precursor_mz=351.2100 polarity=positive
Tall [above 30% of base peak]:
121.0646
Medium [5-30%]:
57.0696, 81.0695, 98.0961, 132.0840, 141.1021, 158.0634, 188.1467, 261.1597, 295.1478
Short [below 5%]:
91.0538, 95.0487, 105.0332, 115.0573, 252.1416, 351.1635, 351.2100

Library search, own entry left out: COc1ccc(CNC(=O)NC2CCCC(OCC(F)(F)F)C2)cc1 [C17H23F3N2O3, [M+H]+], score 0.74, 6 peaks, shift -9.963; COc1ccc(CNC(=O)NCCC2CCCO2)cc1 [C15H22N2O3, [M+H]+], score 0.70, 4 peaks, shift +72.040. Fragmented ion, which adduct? [M+H]+. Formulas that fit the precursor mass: C19H30N2O2S (-0.2 ppm), C12H30N8S2 (-2.2 ppm), C20H31O3P (+4.7 ppm); 17 CHNOPSFCl formulas within 5 ppm. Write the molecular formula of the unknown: C19H30N2O2S. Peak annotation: 295.1478 C15H23N2O2S+; 188.1467 C10H22NS+; 158.0634 C7H12NOS+; 141.1021 C7H13N2O+; 132.0840 C6H14NS+; 121.0646 C8H9O+; 81.0695 C6H9+; 57.0696 C4H9+. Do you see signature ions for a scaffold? 121.0646 = methoxybenzyl, 57.0696 = butyl cation. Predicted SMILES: COc1ccc(CNC(=O)N2CCCCC2CSC(C)(C)C)cc1. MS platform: Orbitrap ID-X. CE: NCE 15/20/60 merged.
